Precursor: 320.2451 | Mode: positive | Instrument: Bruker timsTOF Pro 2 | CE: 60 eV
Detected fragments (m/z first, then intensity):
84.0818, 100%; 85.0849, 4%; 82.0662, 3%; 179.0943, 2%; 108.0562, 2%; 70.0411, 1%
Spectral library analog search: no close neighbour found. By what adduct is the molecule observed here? [M+H]+. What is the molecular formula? C17H29N5O. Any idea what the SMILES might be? CC(C)C1CCC(NC(=O)N2CCCC(n3cncn3)C2)CC1.
